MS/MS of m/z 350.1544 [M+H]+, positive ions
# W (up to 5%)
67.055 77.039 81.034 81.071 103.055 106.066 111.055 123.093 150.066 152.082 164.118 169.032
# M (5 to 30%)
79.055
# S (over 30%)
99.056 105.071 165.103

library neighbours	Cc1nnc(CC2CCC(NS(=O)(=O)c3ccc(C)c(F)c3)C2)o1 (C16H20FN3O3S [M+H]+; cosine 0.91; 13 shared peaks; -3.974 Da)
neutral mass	349.1460
candidate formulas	C22H20FNO2 (-2.0 ppm), C17H23N3O3S (+3.2 ppm), C15H20FN7S (-3.9 ppm); 58 CHNOPSFCl formulas within 10 ppm
formula	C17H23N3O3S
name	2,5-dimethyl-N-[(1S,3R)-3-[(5-methyl-1,3,4-oxadiazol-2-yl)methyl]cyclopentyl]benzene-1-sulfonamide
smiles	Cc1ccc(C)c(S(=O)(=O)NC2CCC(Cc3nnc(C)o3)C2)c1
instrument	Bruker timsTOF Pro 2
collision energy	40 eV
ccs	180.0
